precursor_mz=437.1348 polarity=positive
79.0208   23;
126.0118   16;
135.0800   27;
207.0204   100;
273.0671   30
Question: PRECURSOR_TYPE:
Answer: [M+H]+
Question: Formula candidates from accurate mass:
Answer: C19H17ClN10O (0.0 ppm), C25H25O3PS (+3.0 ppm), C22H25ClO7 (-3.1 ppm); 132 CHNOPSFCl formulas within 5 ppm
Question: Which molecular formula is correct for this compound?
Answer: C22H25ClO7
Question: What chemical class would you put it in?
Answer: Diphenylmethanes
Question: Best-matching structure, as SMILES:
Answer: OCC12COC(c3ccc(Cl)c(Cc4ccc(OCC)cc4)c3)(O1)C(O)C(O)C2O
Question: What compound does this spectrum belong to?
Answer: Ertugliflozin
Question: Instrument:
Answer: Orbitrap ID-X
Question: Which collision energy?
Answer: NCE 20
